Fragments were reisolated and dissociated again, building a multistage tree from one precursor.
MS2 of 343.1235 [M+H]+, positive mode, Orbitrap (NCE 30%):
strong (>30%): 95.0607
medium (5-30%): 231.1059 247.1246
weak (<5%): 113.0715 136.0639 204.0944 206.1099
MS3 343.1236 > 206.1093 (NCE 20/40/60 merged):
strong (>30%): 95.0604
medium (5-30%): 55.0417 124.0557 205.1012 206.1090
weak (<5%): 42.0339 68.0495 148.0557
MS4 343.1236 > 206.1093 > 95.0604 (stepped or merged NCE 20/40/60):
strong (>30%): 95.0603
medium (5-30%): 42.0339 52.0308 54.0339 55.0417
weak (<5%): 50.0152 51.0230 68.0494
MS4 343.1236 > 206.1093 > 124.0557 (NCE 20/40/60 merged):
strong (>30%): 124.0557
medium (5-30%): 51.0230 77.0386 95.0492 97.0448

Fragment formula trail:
C14H20FN4O3S+ -(C3H7NO3S)-> C11H13FN3+ -(C6H6FN)-> C5H7N2+
C14H20FN4O3S+ -(C3H7NO3S)-> C11H13FN3+ -(C4H6N2)-> C7H7FN+
Composition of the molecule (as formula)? C14H19FN4O3S. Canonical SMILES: CC(CO)NS(=O)(=O)c1cc(F)ccc1NCc1ccn(C)n1.
